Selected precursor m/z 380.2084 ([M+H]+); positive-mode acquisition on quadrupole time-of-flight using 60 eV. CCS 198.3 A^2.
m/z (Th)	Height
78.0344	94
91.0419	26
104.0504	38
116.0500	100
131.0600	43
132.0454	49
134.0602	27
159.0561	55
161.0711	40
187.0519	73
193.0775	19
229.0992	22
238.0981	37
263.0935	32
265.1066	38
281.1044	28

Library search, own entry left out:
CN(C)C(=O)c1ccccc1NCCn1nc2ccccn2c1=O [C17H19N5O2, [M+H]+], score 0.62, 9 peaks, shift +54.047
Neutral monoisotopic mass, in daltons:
379.2008
Which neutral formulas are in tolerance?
C15H30ClF4N3O (-0.6 ppm), C21H25N5O2 (+0.8 ppm), C15H31Cl2N7 (-1.8 ppm); 43 CHNOPSFCl formulas within 10 ppm
Formula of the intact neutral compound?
C21H25N5O2
Annotated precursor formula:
C21H26N5O2+
Main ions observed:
187.0519 C10H7N2O2+; 116.0500 C8H6N+; 78.0344 C5H4N+
Top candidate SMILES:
CCCc1noc2nc(C3CC3)cc(C(=O)Nc3cc(CN(C)C)ccn3)c12
